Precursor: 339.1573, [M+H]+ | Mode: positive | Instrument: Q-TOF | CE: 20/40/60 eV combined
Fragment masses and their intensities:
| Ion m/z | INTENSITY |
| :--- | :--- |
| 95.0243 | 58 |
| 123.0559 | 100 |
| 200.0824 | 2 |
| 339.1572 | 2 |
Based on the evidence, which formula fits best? C17H18N6O2. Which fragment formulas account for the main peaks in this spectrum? 123.0559 C6H7N2O+; 95.0243 C4H3N2O+. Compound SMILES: CCn1cc(C(=O)Nc2cc(C(N)=O)ccc2-n2cc(C)cn2)cn1. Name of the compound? N-[5-carbamoyl-2-(4-methyl-1H-pyrazol-1-yl)phenyl]-1-ethyl-1H-pyrazole-4-carboxamide.
